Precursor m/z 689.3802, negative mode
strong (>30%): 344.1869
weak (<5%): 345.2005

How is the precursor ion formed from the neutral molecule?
[2M-H]-
Elemental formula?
C20H27NO4
For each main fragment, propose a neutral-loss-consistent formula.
344.1869 C20H26NO4-
Which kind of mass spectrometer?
Bruker timsTOF Pro 2
Energy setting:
20 eV
CCS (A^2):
264.8
